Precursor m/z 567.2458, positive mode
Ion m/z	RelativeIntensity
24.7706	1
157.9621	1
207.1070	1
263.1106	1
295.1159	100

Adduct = [2M+Na]+
Formula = C14H16N4O2
Instrument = Bruker timsTOF Pro 2
Collision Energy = 20/40/60 eV combined
Ccs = 228.9
